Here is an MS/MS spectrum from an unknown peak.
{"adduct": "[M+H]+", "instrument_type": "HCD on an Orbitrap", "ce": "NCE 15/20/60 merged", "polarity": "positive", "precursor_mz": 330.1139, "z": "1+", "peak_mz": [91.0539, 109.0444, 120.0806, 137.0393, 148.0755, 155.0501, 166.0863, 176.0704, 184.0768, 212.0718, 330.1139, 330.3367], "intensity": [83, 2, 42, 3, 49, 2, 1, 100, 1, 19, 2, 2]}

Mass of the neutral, [M+H]+ basis: 330.1139 - 1.0073 = 329.1066 Da
Q: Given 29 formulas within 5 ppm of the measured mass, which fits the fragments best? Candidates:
C18H16FNO4 +0.9 ppm, 100%
C11H16FN7O2S -1.2 ppm, 100%
C15H17F2NO5 -2.6 ppm, 100%
C13H17ClFN5O2 +3.5 ppm, 100%
C12H17FN5O3P +4.0 ppm, 100%
Tie-break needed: C18H16FNO4 = C15H17F2NO5 on fragment coverage. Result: C18H16FNO4 (+0.9 ppm, RDBE 11).
Fragment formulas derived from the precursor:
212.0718 C10H11FNO3+, loss of C8H6O
176.0704 C10H10NO2+, loss of C8H7FO2
148.0755 C9H10NO+, loss of C9H7FO3
137.0393 C8H6FO+, loss of C10H11NO3
120.0806 C8H10N+, loss of C10H7FO4
91.0539 C7H7+, loss of C11H10FNO4; benzyl/tropylium
Possible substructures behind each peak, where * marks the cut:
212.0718 *NCC(=O)OCC(=O)c1ccc(F)cc1
176.0704 *C(=O)CNC(=O)Cc1ccccc1
148.0755 *CNC(=O)Cc1ccccc1
137.0393 *CC(=O)c1ccc(F)cc1
Which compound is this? 2-(4-fluorophenyl)-2-oxoethyl [(phenylacetyl)amino]acetate, C18H16FNO4, SMILES O=C(Cc1ccccc1)NCC(=O)OCC(=O)c1ccc(F)cc1.
